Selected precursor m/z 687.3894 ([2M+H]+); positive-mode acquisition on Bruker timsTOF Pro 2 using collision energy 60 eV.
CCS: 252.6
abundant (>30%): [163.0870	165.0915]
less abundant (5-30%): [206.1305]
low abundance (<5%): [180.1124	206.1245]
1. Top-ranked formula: C19H25N3O3
2. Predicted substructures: methoxy; urea; benzene ring; pyridine
3. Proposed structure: COc1ccc(C(C)NC(=O)NCCc2ccc(C)nc2)c(OC)c1
